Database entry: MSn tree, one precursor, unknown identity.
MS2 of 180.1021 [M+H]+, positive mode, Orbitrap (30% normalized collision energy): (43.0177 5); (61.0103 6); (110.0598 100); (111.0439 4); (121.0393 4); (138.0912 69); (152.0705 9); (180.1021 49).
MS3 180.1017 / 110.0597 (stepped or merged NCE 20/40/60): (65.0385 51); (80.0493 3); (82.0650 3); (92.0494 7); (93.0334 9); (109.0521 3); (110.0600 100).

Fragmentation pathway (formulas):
C10H14NO2+, minus C4H6O gives C6H8NO+
Which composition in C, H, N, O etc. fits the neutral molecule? C10H13NO2
Record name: phenacetin
Elucidated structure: CCOc1ccc(NC(C)=O)cc1
